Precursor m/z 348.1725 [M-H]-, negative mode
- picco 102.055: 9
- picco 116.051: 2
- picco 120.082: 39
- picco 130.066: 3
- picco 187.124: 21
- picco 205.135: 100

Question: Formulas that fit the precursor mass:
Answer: C16H26F3N3S (-0.5 ppm), C14H28F4NO2P (+1.1 ppm), C21H23N3O2 (+2.1 ppm), C20H28ClNO2 (-3.1 ppm); 39 CHNOPSFCl formulas within 10 ppm
Question: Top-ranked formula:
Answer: C21H23N3O2
Question: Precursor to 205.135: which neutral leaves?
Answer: C9H5NO
Question: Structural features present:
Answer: amide; benzene ring; indole
Question: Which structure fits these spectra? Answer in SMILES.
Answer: c1c[nH]c2ccc(C(=O)N(CC)CC(=O)Nc3c(C)cccc3C)cc12
Question: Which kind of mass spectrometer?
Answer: Bruker timsTOF Pro 2
Question: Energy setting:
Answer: 40 eV
Question: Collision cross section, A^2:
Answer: 218.6
